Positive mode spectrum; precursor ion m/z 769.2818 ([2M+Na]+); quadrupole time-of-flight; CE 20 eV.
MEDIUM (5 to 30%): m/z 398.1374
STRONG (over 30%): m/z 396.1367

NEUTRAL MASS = 373.1460
FORMULA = C19H23N3O3S
